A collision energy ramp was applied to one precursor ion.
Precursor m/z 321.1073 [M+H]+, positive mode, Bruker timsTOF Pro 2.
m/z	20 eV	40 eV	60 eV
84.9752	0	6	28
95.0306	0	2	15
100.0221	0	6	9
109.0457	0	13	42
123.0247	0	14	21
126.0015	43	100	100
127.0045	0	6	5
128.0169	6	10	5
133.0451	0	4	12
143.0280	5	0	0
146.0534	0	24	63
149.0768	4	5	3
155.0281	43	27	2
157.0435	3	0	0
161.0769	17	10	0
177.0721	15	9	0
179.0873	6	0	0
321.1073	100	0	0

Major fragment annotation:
177.0721 C11H10FO+; 161.0769 C11H10F+; 146.0534 C10H7F+; 133.0451 C9H6F+; 123.0247 C7H4FO+; 109.0457 C7H6F+; 95.0306 C6H4F+
Write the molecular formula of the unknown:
C16H17FN2O2S
Top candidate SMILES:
Cc1nscc1C(=O)NCC1CCOC1c1ccc(F)cc1
